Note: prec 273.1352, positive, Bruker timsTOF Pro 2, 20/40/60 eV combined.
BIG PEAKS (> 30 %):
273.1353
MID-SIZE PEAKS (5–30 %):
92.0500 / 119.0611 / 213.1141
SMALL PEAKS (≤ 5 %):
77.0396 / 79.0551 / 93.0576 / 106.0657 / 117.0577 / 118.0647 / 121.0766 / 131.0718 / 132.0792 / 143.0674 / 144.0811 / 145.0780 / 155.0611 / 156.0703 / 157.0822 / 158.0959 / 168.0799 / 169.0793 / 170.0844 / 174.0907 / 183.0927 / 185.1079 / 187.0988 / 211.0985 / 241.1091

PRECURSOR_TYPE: [M+H]+. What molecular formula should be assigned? C14H16N4O2. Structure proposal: c1(-c2cccc(C)n2)nnc2n1CCC(C(=O)OC)C2.
